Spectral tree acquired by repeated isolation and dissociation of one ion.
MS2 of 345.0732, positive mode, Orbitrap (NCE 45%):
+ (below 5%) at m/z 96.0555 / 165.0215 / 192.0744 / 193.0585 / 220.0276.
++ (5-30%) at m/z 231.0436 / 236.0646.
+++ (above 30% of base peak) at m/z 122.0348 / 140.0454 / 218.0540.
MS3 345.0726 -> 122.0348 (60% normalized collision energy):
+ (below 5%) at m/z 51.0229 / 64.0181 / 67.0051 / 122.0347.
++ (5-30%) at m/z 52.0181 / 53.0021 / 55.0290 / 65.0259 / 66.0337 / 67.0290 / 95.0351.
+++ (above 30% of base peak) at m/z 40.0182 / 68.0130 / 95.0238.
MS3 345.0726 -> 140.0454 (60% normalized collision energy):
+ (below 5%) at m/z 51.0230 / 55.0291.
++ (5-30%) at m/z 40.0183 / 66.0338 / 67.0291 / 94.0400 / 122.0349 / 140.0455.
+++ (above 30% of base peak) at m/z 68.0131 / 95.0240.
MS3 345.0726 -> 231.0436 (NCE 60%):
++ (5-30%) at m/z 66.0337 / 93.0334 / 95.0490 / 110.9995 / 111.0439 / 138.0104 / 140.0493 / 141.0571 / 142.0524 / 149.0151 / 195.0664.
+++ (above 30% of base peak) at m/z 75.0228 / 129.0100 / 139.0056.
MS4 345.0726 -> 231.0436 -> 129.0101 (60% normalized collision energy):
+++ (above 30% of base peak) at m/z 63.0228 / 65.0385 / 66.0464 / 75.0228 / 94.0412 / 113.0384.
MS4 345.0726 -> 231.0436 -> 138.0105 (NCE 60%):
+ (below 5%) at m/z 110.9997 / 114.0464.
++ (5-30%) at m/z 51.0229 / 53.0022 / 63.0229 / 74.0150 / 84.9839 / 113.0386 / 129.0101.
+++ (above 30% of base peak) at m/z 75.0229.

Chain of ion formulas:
C14H13ClF3N4O+ -(C9H9ClF3N)-> C5H4N3O+
C14H13ClF3N4O+ -(C3H5F3O)-> C11H8ClN4+ -(C4H3N3)-> C7H5ClN+
1. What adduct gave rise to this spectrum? [M+H]+
2. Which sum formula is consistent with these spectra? C14H12ClF3N4O
3. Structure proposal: O=C(Nc1ccc(Cl)cc1)c1cnn2c1NCCC2C(F)(F)F
